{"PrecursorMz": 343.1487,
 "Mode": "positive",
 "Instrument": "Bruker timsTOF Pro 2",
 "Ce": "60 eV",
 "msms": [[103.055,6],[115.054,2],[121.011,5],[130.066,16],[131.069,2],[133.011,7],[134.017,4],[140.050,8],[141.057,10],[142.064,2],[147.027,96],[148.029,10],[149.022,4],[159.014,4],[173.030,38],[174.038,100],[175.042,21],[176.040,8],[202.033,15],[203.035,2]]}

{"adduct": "[M+H]+", "formula": "C19H22N2O2S", "smiles": "C(O)(CNC(=O)c1ccc(-c2cccs2)nc1C)(C1CC1)C1CC1"}
